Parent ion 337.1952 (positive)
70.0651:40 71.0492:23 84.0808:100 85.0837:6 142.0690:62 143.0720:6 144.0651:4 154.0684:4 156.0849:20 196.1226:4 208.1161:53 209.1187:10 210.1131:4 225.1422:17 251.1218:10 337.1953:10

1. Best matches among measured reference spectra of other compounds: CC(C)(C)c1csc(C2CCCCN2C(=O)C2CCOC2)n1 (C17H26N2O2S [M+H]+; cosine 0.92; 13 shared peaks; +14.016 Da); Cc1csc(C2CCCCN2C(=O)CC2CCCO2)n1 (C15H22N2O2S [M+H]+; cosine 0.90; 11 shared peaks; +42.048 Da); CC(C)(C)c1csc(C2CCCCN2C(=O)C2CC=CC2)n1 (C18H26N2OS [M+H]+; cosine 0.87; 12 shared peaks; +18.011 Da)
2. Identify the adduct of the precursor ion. [M+H]+
3. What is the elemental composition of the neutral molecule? C18H28N2O2S
4. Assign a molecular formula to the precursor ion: C18H29N2O2S+
5. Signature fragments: 84.0808 = tetrahydropyridinium (piperidine type)
6. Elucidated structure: CC(C)(C)c1csc(C2CCCCN2C(=O)CC2CCCO2)n1
7. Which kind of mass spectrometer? Bruker timsTOF Pro 2
8. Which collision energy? 40 eV
9. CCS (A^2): 177.2
